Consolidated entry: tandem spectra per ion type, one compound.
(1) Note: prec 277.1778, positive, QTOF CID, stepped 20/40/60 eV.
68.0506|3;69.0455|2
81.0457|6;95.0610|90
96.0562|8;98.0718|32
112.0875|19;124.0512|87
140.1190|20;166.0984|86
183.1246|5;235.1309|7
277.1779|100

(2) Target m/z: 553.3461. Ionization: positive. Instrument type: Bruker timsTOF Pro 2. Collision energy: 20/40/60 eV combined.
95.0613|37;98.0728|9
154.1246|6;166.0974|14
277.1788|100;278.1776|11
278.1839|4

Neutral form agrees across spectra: 276.1705 from 277.1778 as [M+H]+, 276.1694 from 553.3461 as [2M+H]+.
{"formula": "C13H20N6O", "fragments": "from the [2M+H]+ precursor, 277.1788 C13H21N6O+; 166.0974 C8H12N3O+; 98.0728 C4H8N3+; 95.0613 C5H7N2+", "smiles": "Cc1cc(NC(=O)NCCc2cn[nH]c2)nn1C(C)C"}
